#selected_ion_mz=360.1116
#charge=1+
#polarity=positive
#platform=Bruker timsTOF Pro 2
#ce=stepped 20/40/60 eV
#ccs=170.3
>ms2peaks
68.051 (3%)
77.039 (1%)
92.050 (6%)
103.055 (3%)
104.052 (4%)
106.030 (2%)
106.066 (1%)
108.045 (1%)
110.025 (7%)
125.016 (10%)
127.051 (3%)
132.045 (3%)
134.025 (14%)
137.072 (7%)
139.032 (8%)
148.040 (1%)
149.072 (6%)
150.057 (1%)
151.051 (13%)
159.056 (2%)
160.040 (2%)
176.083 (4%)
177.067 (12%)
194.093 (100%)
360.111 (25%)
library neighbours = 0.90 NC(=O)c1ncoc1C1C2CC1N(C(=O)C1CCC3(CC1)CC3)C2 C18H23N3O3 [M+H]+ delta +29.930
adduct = [M+H]+
formula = C18H18ClN3O3
fragments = 194.093 C9H12N3O2+; 177.067 C9H9N2O2+; 139.032 C8H8Cl+; 137.072 C7H9N2O+; 134.025 C7H4NO2+; 125.016 C7H6Cl+; 110.025 C5H4NO2+; 92.050 C6H6N+
name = 5-{2-[3-(4-chlorophenyl)propanoyl]-2-azabicyclo[2.1.1]hexan-5-yl}-1,3-oxazole-4-carboxamide
smiles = NC(=O)c1ncoc1C1C2CC1N(C(=O)CCc1ccc(Cl)cc1)C2
